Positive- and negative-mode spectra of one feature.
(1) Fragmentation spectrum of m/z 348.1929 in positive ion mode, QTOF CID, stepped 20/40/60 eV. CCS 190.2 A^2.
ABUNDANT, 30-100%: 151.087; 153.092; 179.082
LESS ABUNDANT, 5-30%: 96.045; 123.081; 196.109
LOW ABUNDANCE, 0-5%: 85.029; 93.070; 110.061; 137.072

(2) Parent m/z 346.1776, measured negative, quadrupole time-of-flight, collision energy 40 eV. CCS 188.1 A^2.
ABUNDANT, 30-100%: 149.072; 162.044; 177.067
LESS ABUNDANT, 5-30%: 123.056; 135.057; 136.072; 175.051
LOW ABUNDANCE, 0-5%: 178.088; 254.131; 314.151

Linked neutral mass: 347.1856 from 348.1929 as [M+H]+, 347.1849 from 346.1776 as [M-H]-
FORMULA: C18H25N3O4
FRAGMENTS: from the [M-H]- precursor, 177.067 C9H9N2O2-; 175.051 C9H7N2O2-; 162.044 C8H6N2O2-; 149.072 C8H9N2O-; 135.057 C7H7N2O-
NAME: 3-(2,4-dimethyl-6-oxo-1,6-dihydropyrimidin-5-yl)-N-[1-(5-ethylfuran-2-yl)-2-methoxyethyl]propanamide
SMILES: CCc1ccc(C(COC)NC(=O)CCc2c(C)nc(C)[nH]c2=O)o1
